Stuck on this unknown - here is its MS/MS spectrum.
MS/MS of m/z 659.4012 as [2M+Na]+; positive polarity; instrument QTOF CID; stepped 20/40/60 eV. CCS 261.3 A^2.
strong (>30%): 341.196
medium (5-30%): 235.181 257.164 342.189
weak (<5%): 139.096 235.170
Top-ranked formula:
C17H26N4O2
Name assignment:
N-[(5-tert-butyl-1,3-oxazol-2-yl)methyl]-1-(5-methyl-1,2,4-oxadiazol-3-yl)cyclohexan-1-amine
Which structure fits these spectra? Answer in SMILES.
c1(CNC2(c3noc(C)n3)CCCCC2)ncc(C(C)(C)C)o1
